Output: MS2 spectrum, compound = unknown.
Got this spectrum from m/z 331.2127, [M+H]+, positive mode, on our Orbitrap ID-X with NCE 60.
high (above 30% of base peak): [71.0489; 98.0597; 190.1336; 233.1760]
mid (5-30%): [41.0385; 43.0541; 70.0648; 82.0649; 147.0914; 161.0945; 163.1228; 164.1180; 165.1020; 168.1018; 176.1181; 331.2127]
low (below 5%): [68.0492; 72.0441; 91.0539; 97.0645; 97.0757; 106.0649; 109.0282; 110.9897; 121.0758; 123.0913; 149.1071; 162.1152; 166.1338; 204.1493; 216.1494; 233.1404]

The [M+H]+ assignment implies a neutral mass of 331.2127 - 1.0073 = 330.2054 Da.
With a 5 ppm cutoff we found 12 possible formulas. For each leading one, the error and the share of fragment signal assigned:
C18H26N4O2 -0.5 ppm, 99%
C15H27FN4O3 -3.9 ppm, 63%
C11H23FN10O +4.2 ppm, 93%
Annotation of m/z 168.1018 as C9H14NO2+ requires C18H26N4O2; C11H23FN10O cannot supply it.
Formula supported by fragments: C18H26N4O2, -0.5 ppm, RDBE 8.
My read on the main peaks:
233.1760 C13H21N4+, loss of C5H6O2
190.1336 C11H16N3+, loss of C7H11NO2
168.1018 C9H14NO2+, loss of C9H13N3
165.1020 C9H13N2O+, loss of C9H14N2O
98.0597 C5H8NO+, loss of C13H19N3O
71.0489 C4H7O+, loss of C14H20N4O
70.0648 C4H8N+, loss of C14H19N3O2
Annotated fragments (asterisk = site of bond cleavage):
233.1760 *N1CCN(c2nc(C3CC3)nc(C)c2C)CC1
168.1018 *CCN(CC*)C(=O)C1CCCO1
71.0489 *C1CCCO1
Taken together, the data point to Cc1nc(C2CC2)nc(N2CCN(C(=O)C3CCCO3)CC2)c1C (C18H26N4O2).
